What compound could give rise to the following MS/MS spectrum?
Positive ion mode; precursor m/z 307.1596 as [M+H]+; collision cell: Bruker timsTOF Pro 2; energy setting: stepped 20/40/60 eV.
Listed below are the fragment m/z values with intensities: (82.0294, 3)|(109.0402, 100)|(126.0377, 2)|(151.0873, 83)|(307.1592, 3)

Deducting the [M+H]+ adduct from the precursor gives 307.1596 - 1.0073 = 306.1523 Da.
Taking C15H22N4OS from the 26 candidates at 10 ppm (+2.9 ppm error, RDBE 7).
Candidate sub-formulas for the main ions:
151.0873 C8H11N2O+, loss of C7H12N2S
109.0402 C5H5N2O+, loss of C10H18N2S
Substructure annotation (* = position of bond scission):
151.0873 *C(=O)c1cn(C(C)C)nc1C
109.0402 *C(=O)c1cn(*)nc1C
All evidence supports C15H22N4OS with the connectivity CCc1cnc(CN(C)C(=O)c2cn(C(C)C)nc2C)s1.
